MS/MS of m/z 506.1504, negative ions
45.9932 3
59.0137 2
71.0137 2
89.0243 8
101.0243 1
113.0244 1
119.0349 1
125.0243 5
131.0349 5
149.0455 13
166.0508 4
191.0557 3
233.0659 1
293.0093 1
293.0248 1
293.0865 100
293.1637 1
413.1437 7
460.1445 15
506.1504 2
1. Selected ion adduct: [M+HCOO]-
2. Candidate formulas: C32H19N3O (-1.3 ppm), C19H27NO12 (-2.4 ppm), C13H26ClF2N9O3S (-3.0 ppm), C14H29F5N3O4PS (-3.2 ppm); 126 CHNOPSFCl formulas within 5 ppm
3. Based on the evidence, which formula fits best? C19H27NO12
4. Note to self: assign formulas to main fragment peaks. 460.1445 C19H26NO12-; 413.1437 C19H25O10-; 293.0865 C11H17O9-; 149.0455 C5H9O5-; 89.0243 C3H5O3-
5. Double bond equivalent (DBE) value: 7
6. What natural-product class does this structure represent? Shikimates and Phenylpropanoids / Phenylethanoids (C6-C2)
7. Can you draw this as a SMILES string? O=[N+]([O-])CCc1ccc(OC2OC(COC3OCC(O)C(O)C3O)C(O)C(O)C2O)cc1
8. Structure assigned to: Thalictricoside
9. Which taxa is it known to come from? Sagittaria trifolia
10. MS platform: Orbitrap ID-X
11. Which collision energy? 15% (normalized)
